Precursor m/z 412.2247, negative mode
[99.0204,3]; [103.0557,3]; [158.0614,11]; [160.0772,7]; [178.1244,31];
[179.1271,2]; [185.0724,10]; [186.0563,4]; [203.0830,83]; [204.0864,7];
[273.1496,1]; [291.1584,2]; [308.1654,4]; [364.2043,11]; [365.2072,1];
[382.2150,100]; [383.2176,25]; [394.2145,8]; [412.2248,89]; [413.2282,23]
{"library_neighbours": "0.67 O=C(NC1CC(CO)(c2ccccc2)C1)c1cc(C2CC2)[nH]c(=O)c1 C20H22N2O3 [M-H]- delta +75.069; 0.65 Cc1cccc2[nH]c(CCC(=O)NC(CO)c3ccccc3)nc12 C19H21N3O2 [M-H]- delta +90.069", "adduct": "[M-H]-", "neutral_mass": "413.2315", "formula": "C23H31N3O4", "smiles": "NC(=O)C(CO)NC(=O)C(Cc1ccccc1)NC(=O)C12CC3CC(CC(C3)C1)C2", "instrument": "Bruker timsTOF Pro 2", "collision_energy": "20/40/60 eV combined", "ccs": "201.6"}
